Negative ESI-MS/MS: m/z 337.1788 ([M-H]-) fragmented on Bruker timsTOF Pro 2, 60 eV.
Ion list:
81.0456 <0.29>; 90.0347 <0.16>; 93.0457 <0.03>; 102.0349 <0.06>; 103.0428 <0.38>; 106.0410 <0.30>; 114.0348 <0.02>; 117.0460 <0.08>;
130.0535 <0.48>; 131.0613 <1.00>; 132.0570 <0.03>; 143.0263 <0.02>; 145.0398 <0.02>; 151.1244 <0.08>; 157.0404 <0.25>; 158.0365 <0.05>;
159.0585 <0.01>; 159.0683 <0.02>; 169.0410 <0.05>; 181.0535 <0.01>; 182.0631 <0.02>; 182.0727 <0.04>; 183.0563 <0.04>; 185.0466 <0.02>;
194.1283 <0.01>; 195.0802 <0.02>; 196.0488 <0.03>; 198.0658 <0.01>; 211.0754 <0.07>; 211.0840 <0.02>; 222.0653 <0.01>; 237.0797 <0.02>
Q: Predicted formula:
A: C18H22N6O
Q: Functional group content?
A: amide; benzene ring; pyrazole
Q: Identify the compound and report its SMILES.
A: CCC(CC)n1ncc(C(=O)Nc2cccc(-c3cn[nH]n3)c2)c1C
